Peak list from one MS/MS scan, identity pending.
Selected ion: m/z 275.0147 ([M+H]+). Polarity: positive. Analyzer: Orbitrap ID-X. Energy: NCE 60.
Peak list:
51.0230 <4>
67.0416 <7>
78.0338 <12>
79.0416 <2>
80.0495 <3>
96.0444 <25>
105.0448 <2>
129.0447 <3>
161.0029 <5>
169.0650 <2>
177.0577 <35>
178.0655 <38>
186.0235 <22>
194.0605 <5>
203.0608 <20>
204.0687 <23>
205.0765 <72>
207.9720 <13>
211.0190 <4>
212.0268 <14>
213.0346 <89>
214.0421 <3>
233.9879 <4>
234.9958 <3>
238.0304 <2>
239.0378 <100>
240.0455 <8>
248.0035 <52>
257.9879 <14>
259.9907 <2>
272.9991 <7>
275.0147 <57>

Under [M+H]+, neutral M equals 275.0147 - 1.0073 = 274.0074 Da.
5 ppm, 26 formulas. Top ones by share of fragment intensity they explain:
C6H8F2N2O6S +1.1 ppm, 32%
C9H5ClF2N4O2 +1.9 ppm, 73%
C8H5F2N4O3P +2.5 ppm, 54%
C14H8Cl2N2 +3.5 ppm, 91%
Unlike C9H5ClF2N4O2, C14H8Cl2N2 can explain m/z 205.0765, namely as C14H9N2+.
Top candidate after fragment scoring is C14H8Cl2N2 at +3.5 ppm with RDBE 11.
Sub-formulas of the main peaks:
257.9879 C14H6Cl2N+, loss of ammonia (H3N)
248.0035 C13H8Cl2N+, loss of hydrogen cyanide (CHN)
239.0378 C14H8ClN2+, loss of hydrogen chloride (ClH)
213.0346 C13H8ClN+, loss of CHClN
205.0765 C14H9N2+, loss of Cl2
204.0687 C14H8N2+, loss of Cl2H
203.0608 C14H7N2+, loss of Cl2H2
178.0655 C13H8N+, loss of CHCl2N
177.0577 C13H7N+, loss of CH2Cl2N
Substructure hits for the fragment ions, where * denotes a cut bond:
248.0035 *C(=Cc1cc(Cl)cc(Cl)c1)c1cccnc1
205.0765 *c1cc(*)cc(C=C(C#N)c2cccnc2)c1
204.0687 *c1cc(*)cc(C=C(C#N)c2cccnc2)c1
203.0608 *c1cc(*)cc(C=C(C#N)c2cccnc2)c1
How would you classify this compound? Benzene and substituted derivatives / Halobenzenes
With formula C14H8Cl2N2, the structure that explains the spectrum is N#CC(=Cc1cc(Cl)cc(Cl)c1)c1cccnc1.
